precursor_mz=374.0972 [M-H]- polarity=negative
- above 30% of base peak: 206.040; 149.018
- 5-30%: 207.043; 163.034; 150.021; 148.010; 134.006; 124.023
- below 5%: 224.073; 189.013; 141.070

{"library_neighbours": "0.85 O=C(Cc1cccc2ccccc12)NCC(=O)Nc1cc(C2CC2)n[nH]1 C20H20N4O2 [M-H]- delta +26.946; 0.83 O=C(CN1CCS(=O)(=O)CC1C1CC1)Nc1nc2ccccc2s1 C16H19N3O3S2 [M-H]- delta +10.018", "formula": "C21H17N3O2S", "precursor_ion": "C21H16N3O2S-", "fragments": "206.040 C9H8N3OS-; 149.018 C7H5N2S-; 134.006 C7H4NS-", "smiles": "O=C(Cc1cccc2ccccc12)NCC(=O)Nc1nc2ccccc2s1", "instrument": "Bruker timsTOF Pro 2", "collision_energy": "40 eV", "ccs": "192.4"}
